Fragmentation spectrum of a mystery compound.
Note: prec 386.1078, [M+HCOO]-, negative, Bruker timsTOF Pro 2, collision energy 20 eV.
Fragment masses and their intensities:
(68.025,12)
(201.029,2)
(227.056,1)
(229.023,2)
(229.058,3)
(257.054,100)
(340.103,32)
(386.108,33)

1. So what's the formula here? C14H14F3N5O2
2. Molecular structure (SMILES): O=C(c1ccc(C(F)(F)F)cn1)N1CCC(O)(Cn2ccnn2)C1
